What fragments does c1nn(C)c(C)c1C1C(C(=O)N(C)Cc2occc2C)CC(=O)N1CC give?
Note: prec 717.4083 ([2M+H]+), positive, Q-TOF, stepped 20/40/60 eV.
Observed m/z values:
| m/z | rel. int. |
|---|---|
| 95.050 | 40 |
| 124.077 | 4 |
| 152.120 | 6 |
| 189.103 | 8 |
| 206.129 | 16 |
| 220.109 | 5 |
| 234.124 | 92 |
| 263.140 | 32 |
| 265.168 | 4 |
| 314.151 | 6 |
| 328.164 | 4 |
| 359.208 | 100 |
CCS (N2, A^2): 274.8
